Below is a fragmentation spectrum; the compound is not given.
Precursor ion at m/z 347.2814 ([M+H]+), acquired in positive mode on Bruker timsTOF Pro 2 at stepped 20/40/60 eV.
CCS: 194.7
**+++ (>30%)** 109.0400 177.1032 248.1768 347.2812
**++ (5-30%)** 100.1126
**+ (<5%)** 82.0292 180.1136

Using [M+H]+, the arithmetic 347.2814 - 1.0073 gives 346.2741 Da for M.
Tolerance 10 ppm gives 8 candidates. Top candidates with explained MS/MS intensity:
C17H35FN4O2 -0.8 ppm, 3%
C20H34N4O +2.5 ppm, 100%
C13H31FN10 +6.9 ppm, 3%
Evidence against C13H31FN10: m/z 177.1032 is matched only by C10H13N2O+ from C20H34N4O.
Best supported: C20H34N4O, mass error +2.5 ppm, RDBE 6.
The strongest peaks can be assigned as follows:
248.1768 C14H22N3O+, loss of C6H13N
177.1032 C10H13N2O+, loss of C10H22N2
109.0400 C5H5N2O+, loss of C15H30N2
100.1126 C6H14N+, loss of C14H21N3O
Candidate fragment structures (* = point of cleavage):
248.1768 *C(C)(C)CNC(=O)c1cnn(C2CCCC2)c1C
177.1032 *C(=O)c1cnn(C2CCCC2)c1C
109.0400 *C(=O)c1cnn(*)c1C
100.1126 *N1CCCC(C)C1
Formula C20H34N4O - structure Cc1c(C(=O)NCC(C)(C)N2CCCC(C)C2)cnn1C1CCCC1.
